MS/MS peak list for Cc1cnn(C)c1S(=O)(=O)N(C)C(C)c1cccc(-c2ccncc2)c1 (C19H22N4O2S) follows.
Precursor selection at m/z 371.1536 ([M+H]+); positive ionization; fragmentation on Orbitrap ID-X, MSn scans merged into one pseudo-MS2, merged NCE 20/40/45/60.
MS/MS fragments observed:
strong (>30%): 97.0760 [C5H9N2+] 155.0728 [C11H9N+] 182.0964 [C13H12N+] 197.1073 [C13H13N2+]
medium (5-30%): 154.0650 [C11H8N+] 181.0760 190.0644 [C6H12N3O2S+] 371.1534 [C19H23N4O2S+]
